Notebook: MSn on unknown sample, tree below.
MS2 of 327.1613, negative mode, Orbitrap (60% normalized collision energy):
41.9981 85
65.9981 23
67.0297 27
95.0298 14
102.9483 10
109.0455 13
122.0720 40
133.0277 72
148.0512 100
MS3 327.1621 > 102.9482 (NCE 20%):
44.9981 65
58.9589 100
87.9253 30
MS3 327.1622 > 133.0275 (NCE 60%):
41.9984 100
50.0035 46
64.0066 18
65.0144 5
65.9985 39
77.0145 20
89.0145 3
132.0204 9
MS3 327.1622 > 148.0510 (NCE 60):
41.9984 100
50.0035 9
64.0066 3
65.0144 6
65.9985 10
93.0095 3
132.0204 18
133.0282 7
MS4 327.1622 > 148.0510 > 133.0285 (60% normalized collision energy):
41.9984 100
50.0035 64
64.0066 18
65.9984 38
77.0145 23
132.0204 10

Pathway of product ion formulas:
C18H20FN4O- -(C12H17FN)-> C6H3N3O-
C18H20FN4O- -(C11H14FN)-> C7H6N3O- -(CH3)-> C6H3N3O-
adduct	[M-H]-
formula	C18H21FN4O
smiles	CCc1ncc(NC(=O)N2CCC(Cc3ccc(F)cc3)C2)cn1
